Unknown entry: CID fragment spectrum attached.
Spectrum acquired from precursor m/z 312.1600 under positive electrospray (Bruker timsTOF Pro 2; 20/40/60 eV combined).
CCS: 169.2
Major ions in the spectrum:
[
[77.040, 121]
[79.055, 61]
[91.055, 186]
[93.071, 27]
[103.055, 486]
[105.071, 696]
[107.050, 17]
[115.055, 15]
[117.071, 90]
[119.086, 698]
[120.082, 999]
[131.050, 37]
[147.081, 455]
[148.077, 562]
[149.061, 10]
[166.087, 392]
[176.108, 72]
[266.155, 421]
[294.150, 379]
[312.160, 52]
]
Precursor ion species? [M+H]+. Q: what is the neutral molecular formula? C19H21NO3. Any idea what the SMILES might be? N(CC(C(=O)O)c1ccccc1)C(=O)CCc1ccccc1C.
